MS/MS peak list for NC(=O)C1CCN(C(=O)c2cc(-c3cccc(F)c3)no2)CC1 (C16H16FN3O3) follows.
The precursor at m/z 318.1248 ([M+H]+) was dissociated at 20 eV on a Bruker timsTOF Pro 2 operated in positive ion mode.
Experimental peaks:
# abundant (30-100%)
273.104 [C15H14FN2O2+]
# less abundant (5-30%)
318.125 [C16H17FN3O3+],301.098 [C16H14FN2O3+],162.035 [C9H5FNO+]
# low abundance (0-5%)
84.081 [C5H10N+]
CCS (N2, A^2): 176.5
